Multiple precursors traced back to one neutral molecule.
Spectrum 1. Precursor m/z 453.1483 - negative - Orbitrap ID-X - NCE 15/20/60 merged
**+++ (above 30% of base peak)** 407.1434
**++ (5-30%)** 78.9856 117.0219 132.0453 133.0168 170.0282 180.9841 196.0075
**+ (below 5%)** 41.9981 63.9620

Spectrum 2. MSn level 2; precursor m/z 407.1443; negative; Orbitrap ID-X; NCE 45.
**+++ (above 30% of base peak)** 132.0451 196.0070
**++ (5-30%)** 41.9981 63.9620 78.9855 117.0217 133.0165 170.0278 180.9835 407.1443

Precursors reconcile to 408.1501 from 453.1483 as [M+HCOO]-, 408.1516 from 407.1443 as [M-H]-.
Formula: C23H24N2O3S
Fragments: from the [M-H]- precursor, 196.0070 C8H6NO3S-; 180.9835 C7H3NO3S-; 170.0278 C7H8NO2S-; 132.0451 C8H6NO-; 117.0217 C7H3NO-
Smiles: CS(=O)(=O)c1cccc(NC(=O)N2CCC(c3cccc4ccccc34)CC2)c1
